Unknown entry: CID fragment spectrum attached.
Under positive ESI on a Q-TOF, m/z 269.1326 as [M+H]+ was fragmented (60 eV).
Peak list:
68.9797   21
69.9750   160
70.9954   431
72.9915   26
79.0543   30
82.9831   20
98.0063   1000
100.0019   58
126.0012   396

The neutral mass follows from [M+H]+ as 269.1326 - 1.0073 = 268.1253 Da.
19 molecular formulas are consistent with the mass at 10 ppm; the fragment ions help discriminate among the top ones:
C10H21FN2O3S -1.4 ppm, 22%
C13H20N2O2S +2.9 ppm, 96%
C8H21ClN6S +6.1 ppm, 39%
C10H18F2N2O4 +6.9 ppm, 87%
C15H18F2O2 -8.1 ppm, 22%
In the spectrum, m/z 68.9797 is attributed to C3HS+ from C13H20N2O2S, which C10H18F2N2O4 cannot reproduce.
Fragment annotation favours C13H20N2O2S, with a +2.9 ppm error and RDBE of 5.
Fragment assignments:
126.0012 C5H4NOS+, loss of C8H17NO
98.0063 C4H4NS+, loss of C9H17NO2
Matched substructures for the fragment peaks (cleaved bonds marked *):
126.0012 *C(=O)c1cc(C)sn1
98.0063 *c1cc(C)sn1
Verdict: 2-[1-(5-methyl-1,2-thiazole-3-carbonyl)azepan-4-yl]ethan-1-ol, formula C13H20N2O2S, SMILES Cc1cc(C(=O)N2CCCC(CCO)CC2)ns1.
